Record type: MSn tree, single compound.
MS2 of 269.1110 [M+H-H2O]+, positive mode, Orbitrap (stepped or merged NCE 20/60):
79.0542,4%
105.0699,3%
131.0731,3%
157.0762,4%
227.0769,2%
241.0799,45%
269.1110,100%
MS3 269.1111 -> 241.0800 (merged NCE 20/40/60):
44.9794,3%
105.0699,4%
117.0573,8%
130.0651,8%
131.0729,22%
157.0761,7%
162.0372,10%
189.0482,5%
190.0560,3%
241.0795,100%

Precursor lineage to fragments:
C16H17N2S+ -(C2H4)-> C14H13N2S+
1. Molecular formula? C16H18N2OS
2. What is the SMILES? Cc1ccc(C(=O)Cn2c3c(sc2=N)CCCC3)cc1
3. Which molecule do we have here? pifithrin
